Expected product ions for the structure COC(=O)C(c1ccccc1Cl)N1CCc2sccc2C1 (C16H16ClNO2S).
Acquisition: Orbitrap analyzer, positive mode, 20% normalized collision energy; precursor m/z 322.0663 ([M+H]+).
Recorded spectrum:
strong [above 30% of base peak]: 212.0473
medium [5-30%]: 184.0525, 322.0664
weak [below 5%]: 183.0208
